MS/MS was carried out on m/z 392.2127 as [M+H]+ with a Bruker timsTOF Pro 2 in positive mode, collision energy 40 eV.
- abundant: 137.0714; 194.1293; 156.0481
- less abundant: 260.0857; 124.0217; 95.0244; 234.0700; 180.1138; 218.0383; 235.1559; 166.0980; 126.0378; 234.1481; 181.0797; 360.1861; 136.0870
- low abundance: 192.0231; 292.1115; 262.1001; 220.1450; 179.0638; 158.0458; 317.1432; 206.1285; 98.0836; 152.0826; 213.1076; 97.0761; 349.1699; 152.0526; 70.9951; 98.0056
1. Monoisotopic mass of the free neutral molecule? 391.2042
2. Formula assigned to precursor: C19H30N5O2S+
3. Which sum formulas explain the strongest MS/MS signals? 194.1293 C10H16N3O+, 156.0481 C7H10NOS+, 137.0714 C7H9N2O+
4. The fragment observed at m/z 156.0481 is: C7H10NOS+
5. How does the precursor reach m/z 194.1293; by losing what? C9H14N2OS
6. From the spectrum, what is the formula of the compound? C19H29N5O2S
7. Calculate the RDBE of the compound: 8
8. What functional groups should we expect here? amide, methoxy, tertiary amine, pyrazole, thiazole
9. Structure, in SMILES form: COC(C)c1nc(CN2CCCN(C(=O)c3ccn(C(C)C)n3)CC2)cs1
